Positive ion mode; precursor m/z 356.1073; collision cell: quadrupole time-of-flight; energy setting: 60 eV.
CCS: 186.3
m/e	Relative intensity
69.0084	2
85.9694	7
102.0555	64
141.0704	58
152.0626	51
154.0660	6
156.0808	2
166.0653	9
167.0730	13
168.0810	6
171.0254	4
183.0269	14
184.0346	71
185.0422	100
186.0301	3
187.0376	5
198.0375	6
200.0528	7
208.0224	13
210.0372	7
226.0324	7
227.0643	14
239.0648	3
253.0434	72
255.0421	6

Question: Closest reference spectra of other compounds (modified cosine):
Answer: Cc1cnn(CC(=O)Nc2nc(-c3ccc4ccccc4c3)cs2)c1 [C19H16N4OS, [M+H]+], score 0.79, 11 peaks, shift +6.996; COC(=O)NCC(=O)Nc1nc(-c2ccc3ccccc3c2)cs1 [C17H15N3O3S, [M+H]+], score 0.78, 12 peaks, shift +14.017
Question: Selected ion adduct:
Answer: [M+H]+
Question: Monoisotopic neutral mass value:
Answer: 355.0991
Question: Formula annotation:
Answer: C18H17N3O3S
Question: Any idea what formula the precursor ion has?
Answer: C18H18N3O3S+
Question: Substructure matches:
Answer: amide; methoxy; carbamate; benzene ring; thiazole
Question: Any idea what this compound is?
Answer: methyl N-methyl-N-({[4-(naphthalen-2-yl)-1,3-thiazol-2-yl]carbamoyl}methyl)carbamate
Question: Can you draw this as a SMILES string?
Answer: COC(=O)N(C)CC(=O)Nc1nc(-c2ccc3ccccc3c2)cs1
